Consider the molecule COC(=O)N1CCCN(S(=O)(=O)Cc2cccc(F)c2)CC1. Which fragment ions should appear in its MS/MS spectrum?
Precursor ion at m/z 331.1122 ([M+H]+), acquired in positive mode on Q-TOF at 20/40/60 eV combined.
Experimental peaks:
331.113 2 <C14H20FN2O4S+>
299.087 15 <C13H16FN2O3S+>
267.151 16
235.125 11
207.094 20 <C11H15N2S+>
157.098 4 <C7H13N2O2+>
126.080 3 <C6H10N2O+>
109.046 100 <C7H6F+>
97.077 4 <C5H9N2+>
83.031 7
CCS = 165.2
